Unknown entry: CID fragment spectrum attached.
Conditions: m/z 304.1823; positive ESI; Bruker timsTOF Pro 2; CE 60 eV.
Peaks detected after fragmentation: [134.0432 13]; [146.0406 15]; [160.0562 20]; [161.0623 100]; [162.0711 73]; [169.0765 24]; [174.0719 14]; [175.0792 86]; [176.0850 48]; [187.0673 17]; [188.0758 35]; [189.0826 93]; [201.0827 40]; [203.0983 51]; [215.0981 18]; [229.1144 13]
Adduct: [M+H]+
Fragments: 189.0826 C11H10FN2+; 162.0711 C10H9FN+; 161.0623 C10H8FN+
Formula: C17H22FN3O
Smiles: N1(CC(C)O)CCN(c2cc(C)nc3ccc(F)cc23)CC1
